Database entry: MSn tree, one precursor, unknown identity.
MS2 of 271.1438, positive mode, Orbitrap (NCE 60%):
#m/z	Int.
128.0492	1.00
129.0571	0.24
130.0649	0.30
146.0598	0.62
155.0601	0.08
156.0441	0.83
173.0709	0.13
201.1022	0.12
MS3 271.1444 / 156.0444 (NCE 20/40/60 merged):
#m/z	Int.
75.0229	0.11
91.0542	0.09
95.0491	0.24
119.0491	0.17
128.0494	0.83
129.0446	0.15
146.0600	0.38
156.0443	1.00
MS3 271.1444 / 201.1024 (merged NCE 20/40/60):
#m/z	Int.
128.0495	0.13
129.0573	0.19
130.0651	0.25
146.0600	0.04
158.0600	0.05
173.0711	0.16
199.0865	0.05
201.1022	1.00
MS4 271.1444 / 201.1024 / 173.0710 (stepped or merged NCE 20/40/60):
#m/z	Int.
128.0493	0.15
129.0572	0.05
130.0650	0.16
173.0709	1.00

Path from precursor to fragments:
C16H19N2O2+, minus C6H13NO gives C10H6NO+
C16H19N2O2+, minus C4H6O gives C12H13N2O+, minus C2H4 gives C10H9N2O+
Ion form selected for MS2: [M+H]+. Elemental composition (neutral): C16H18N2O2. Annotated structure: CCN(C(=O)c1ccc2cccnc2c1)C1CCOC1.
